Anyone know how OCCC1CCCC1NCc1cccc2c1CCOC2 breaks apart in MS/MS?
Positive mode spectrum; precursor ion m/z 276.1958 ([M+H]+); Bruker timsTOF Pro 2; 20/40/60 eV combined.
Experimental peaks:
Tall [over 30%]: m/z 276.196 [C17H26NO2+] 147.081 [C10H11O+] 117.070 [C9H9+] 115.055 [C9H7+] 91.054 [C7H7+]
